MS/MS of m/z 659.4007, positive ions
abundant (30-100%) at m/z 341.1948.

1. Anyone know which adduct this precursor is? [2M+Na]+
2. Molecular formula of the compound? C17H26N4O2
3. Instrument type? Bruker timsTOF Pro 2
4. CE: stepped 20/40/60 eV
5. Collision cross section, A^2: 261.0
